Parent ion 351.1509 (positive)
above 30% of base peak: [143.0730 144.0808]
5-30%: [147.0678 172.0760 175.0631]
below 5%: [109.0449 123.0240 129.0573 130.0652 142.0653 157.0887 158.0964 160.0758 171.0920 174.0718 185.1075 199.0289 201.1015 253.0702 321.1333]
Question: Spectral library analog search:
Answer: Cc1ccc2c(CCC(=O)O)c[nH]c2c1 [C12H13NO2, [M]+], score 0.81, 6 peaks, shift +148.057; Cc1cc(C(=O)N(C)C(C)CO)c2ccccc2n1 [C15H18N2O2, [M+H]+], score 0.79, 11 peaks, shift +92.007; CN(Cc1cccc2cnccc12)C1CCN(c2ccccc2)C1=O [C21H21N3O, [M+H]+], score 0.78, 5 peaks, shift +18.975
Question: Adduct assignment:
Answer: [M+H]+
Question: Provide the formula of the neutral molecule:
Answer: C21H19FN2O2
Question: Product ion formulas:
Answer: 175.0631 C10H9NO2+, 144.0808 C10H10N+, 143.0730 C10H9N+
Question: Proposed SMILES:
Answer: Cc1cc(C(=O)N2CCC(O)(c3ccc(F)cc3)C2)c2ccccc2n1
Question: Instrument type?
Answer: Orbitrap ID-X
Question: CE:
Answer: NCE 60%
